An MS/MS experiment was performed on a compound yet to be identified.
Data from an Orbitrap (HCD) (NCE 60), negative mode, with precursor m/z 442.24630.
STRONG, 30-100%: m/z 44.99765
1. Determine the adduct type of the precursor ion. [M+HCOO]-
2. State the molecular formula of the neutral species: C22H31N5O2
3. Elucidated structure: c1cc(OC)ccc1CNC(=O)CCC1CCN(c2cc(NCC)ncn2)CC1
4. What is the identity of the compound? 3-{1-[6-(ETHYLAMINO)PYRIMIDIN-4-YL]PIPERIDIN-4-YL}-N-[(4-METHOXYPHENYL)METHYL]PROPANAMIDE
